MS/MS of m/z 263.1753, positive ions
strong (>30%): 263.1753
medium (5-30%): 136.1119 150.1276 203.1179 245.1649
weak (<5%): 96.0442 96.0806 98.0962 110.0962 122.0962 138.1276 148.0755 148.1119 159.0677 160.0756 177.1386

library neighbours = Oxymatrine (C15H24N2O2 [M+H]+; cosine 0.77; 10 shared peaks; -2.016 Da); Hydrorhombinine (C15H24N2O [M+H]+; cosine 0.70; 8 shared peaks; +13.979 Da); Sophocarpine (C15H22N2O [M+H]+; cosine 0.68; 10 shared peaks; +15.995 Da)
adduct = [M+H]+
formula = C15H22N2O2
np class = Alkaloids; Lysine alkaloids; Quinolizidine alkaloids
smiles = O=C1C=CCC2C3CCC[N+]4([O-])CCCC(CN12)C34
name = Oxysophocarpine
instrument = Orbitrap ID-X
collision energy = merged NCE 20/45/60
